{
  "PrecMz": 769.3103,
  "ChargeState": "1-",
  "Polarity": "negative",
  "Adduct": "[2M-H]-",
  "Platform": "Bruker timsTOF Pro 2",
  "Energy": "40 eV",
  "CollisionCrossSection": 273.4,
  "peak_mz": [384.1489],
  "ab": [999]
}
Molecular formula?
C19H23N5O2S
